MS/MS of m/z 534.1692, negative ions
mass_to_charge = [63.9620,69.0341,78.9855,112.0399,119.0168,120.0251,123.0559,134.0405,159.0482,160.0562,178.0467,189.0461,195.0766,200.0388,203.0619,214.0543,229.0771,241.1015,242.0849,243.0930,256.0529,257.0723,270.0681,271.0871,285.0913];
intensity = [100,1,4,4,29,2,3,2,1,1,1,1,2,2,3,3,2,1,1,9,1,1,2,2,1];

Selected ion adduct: [M-H]-
Q: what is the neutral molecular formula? C23H29F4N3O5S
Give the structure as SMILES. CCC(NC(=O)C(CS(=O)(=O)CC1CC1)NC(c1ccc(F)cc1)C(F)(F)F)C(=O)C(=O)NC1CC1
Which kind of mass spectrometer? Orbitrap ID-X
CE: 60% (normalized)
